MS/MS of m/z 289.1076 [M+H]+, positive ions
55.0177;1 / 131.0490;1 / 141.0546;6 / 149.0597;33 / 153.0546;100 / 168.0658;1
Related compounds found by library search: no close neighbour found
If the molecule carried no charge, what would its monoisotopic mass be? 288.0998
Neutral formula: C16H16O5
Q: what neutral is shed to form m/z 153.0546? C8H8O2
What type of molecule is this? Linear 1,3-diarylpropanoids
Biosynthetic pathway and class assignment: Shikimates and Phenylpropanoids > Flavonoids
Q: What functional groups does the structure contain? ketone, phenol, methoxy, benzene ring
Identify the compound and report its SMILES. COc1cc(O)cc(O)c1CCC(=O)c1ccc(O)cc1
Chemical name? Loureirin D
Organisms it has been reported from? Dracaena cochinchinensis
Which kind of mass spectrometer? Orbitrap ID-X
Which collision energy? 20% (normalized)
